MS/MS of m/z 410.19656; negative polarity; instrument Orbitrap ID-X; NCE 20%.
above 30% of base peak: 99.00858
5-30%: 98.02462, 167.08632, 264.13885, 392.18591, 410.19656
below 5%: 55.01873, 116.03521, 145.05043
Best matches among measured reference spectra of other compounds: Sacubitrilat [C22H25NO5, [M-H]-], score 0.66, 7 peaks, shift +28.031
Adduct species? [M-H]-
Suggest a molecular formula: C24H29NO5
functional_groups: carboxylic acid, ester, amide, benzene ring
Structure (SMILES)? CCOC(=O)C(C)CC(Cc1ccc(-c2ccccc2)cc1)NC(=O)CCC(=O)O
What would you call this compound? Sacubitril
